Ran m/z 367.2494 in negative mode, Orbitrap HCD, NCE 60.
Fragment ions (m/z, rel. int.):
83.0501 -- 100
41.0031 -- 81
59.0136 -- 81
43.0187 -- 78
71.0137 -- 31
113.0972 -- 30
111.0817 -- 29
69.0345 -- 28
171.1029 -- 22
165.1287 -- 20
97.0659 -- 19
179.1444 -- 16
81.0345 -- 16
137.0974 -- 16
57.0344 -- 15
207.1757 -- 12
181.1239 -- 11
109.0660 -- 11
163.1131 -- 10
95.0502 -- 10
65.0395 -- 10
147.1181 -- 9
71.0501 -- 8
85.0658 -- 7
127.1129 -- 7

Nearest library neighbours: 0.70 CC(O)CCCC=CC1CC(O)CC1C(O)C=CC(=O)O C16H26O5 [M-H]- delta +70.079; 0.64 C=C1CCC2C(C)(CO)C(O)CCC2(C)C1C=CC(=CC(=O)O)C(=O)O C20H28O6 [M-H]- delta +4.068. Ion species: [M-H]-. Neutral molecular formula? C21H36O5. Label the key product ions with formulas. 113.0972 C7H13O-, 111.0817 C7H11O-, 83.0501 C5H7O-, 71.0137 C3H3O2-, 69.0345 C4H5O-, 59.0136 C2H3O2-, 43.0187 C2H3O-, 41.0031 C2HO-. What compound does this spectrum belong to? Carboprost. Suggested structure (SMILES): CCCCCC(C)(O)C=CC1C(O)CC(O)C1CC=CCCCC(=O)O.
